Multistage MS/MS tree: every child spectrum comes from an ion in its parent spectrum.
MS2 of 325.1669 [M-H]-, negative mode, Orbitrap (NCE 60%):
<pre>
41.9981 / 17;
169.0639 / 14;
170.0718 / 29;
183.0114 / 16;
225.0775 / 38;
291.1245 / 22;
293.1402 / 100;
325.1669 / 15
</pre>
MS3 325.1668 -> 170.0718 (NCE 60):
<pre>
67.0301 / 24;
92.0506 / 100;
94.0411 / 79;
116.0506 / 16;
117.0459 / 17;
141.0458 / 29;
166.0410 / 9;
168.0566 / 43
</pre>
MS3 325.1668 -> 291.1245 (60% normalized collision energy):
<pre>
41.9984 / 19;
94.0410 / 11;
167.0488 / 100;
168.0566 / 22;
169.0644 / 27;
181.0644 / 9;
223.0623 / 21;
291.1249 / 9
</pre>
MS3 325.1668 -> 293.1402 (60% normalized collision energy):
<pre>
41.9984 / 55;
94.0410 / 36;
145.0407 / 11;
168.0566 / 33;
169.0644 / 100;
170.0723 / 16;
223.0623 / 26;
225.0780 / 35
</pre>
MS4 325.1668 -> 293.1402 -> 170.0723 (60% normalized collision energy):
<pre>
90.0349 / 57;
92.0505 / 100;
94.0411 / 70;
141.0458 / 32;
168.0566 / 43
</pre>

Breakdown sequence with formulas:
C18H21N4O2- -(C8H13NO2)-> C10H8N3-
C18H21N4O2- -(CH6O)-> C17H15N4O-
C18H21N4O2- -(CH4O)-> C17H17N4O- -(C7H9NO)-> C10H8N3-
formula: C18H22N4O2
smiles: COC1(C)CCN(C(=O)c2cccc(Nc3cnccn3)c2)CC1
